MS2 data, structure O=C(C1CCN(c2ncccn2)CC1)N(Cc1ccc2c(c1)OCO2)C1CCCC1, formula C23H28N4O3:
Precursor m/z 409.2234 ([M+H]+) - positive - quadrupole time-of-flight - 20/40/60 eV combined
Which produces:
W ≤ 5 % | 77.039 [C6H5+],79.055 [C6H7+],105.034 [C7H5O+],409.224 [C23H29N4O3+]
M 5–30 % | 273.171 [C15H21N4O+]
S > 30 % | 135.045 [C8H7O2+]
